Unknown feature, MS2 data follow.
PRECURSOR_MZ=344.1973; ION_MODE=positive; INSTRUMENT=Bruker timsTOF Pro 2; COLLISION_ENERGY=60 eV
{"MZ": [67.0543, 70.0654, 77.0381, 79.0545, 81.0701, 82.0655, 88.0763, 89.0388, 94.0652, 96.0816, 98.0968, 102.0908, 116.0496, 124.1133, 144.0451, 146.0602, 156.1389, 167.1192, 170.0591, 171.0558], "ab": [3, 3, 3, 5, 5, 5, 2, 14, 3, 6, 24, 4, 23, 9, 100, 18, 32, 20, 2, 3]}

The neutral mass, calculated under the [M+H]+ assumption, is 344.1973 - 1.0073 = 343.1900 Da.
38 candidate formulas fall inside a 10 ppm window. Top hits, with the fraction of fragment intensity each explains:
C19H25N3O3 +1.3 ppm, 100%
C17H22FN7 -6.0 ppm, 92%
C15H21N9O +9.1 ppm, 100%
The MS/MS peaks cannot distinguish C19H25N3O3 from C15H21N9O. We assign C19H25N3O3 (+1.3 ppm error, RDBE 9).
How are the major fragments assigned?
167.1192 C9H15N2O+, loss of C10H11NO2
156.1389 C9H18NO+, loss of C10H8N2O2
144.0451 C9H6NO+, loss of C10H20N2O2
116.0496 C8H6N+, loss of C11H20N2O3
98.0968 C6H12N+, loss of C13H14N2O3
Each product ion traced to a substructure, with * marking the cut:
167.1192 *CCN1CCC(CNC(*)=O)CC1
156.1389 *CC1CCN(CCOC)CC1
144.0451 *c1cc(=O)c2ccccc2[nH]1
Spectrum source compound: COCCN1CCC(CNC(=O)c2cc(=O)c3ccccc3[nH]2)CC1, C19H25N3O3.
